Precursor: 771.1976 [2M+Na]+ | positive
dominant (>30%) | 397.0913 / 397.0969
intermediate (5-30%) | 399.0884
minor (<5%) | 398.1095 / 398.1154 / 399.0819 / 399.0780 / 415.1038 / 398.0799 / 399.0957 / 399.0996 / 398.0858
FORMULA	C17H18N4O4S
PRECURSOR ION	C34H36N8NaO8S2+
INSTRUMENT	Bruker timsTOF Pro 2
COLLISION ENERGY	20 eV
CCS	264.0
